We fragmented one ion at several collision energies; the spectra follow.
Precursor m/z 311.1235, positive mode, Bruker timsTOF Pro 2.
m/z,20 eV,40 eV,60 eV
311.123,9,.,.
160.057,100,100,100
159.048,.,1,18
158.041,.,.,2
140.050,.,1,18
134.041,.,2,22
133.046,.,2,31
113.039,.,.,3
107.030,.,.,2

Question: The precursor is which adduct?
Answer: [M+H]+
Question: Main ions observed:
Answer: 160.057 C10H7FN+
Question: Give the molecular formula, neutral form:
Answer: C15H19FN2O2S
Question: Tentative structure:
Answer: CCCCS(=O)(=O)N(C)Cc1ccc(F)c2cccnc12
Question: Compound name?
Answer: N-[(5-fluoroquinolin-8-yl)methyl]-N-methylbutane-1-sulfonamide
